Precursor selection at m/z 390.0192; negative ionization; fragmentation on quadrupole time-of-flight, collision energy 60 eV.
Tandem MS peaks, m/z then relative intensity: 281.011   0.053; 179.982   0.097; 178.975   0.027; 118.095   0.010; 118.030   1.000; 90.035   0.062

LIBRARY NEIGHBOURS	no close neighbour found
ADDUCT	[M-H]-
FORMULA	C17H11F2N3O2S2
FRAGMENTS	179.982 C7H4N2S2-, 118.030 C7H4NO-, 90.035 C6H4N-
RDBE	13
SMILES	N#Cc1ccccc1OCC(=O)Nc1nc2ccc(SC(F)F)cc2s1
